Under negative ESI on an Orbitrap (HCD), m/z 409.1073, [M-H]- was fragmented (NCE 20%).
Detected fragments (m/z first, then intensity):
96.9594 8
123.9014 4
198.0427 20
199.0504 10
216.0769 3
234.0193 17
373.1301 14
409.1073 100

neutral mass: 410.1146
formula: C21H19ClN4O3
precursor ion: C21H18ClN4O3-
fragments: 373.1301 C21H17N4O3-; 216.0769 C11H10N3O2-; 199.0504 C11H7N2O2-
smiles: CC(=O)Nc1cccc(C(C)=NNC(=O)c2c(-c3ccccc3Cl)noc2C)c1
